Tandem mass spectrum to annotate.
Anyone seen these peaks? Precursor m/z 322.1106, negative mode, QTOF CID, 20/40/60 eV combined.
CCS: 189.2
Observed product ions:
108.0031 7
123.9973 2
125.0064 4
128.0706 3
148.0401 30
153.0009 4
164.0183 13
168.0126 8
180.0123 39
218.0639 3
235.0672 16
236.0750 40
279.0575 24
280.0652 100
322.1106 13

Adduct [M-H]- -> M = 322.1106 + 1.0073 = 323.1179 Da
formula_candidates=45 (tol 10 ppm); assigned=C16H21NO4S; error=-3.9 ppm; rdbe=7
Sub-formulas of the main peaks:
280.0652 C13H14NO4S-, loss of propene (C3H6)
279.0575 C13H13NO4S-, loss of C3H7
236.0750 C12H14NO2S-, loss of C4H6O2
235.0672 C12H13NO2S-, loss of C4H7O2
180.0123 C8H6NO2S-, loss of C8H14O2
168.0126 C7H6NO2S-, loss of C9H14O2
164.0183 C8H6NOS-, loss of C8H14O3
125.0064 C6H5OS-, loss of C10H15NO3
108.0031 C6H4S-, loss of C10H16NO4
Assign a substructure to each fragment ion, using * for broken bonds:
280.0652 *S(=O)c1ccc(C(=O)N2CCC(C)(C(=O)O)C2)cc1
279.0575 *S(=O)c1ccc(C(=O)N2CCC(C)(C(=O)O)C2)cc1
235.0672 *S(=O)c1ccc(C(=O)N2CCC(*)(C)C2)cc1
125.0064 *c1ccc(S(*)=O)cc1
Taken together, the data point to CC(C)S(=O)c1ccc(C(=O)N2CCC(C)(C(=O)O)C2)cc1 (C16H21NO4S).
